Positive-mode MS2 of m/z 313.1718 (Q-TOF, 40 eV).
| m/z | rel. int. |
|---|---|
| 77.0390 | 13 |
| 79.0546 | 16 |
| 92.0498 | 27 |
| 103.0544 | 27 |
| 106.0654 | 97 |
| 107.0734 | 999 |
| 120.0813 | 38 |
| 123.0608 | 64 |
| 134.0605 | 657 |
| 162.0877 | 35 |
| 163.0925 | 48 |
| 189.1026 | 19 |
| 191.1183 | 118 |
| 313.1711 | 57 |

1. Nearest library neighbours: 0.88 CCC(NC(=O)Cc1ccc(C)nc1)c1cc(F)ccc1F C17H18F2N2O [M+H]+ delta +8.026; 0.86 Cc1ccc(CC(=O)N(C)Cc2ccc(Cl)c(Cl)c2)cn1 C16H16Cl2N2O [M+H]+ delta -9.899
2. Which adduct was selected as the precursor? [M+H]+
3. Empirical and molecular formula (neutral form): C19H21FN2O
4. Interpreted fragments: 191.1183 C11H15N2O+; 134.0605 C8H8NO+; 123.0608 C8H8F+; 107.0734 C7H9N+; 106.0654 C7H8N+
5. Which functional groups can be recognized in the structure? amide, benzene ring, pyridine, aryl fluoride
6. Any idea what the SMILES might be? Cc1ccc(CC(=O)N(C2CC2)C(C)c2ccccc2F)cn1
7. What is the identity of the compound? N-cyclopropyl-N-[1-(2-fluorophenyl)ethyl]-2-(6-methylpyridin-3-yl)acetamide
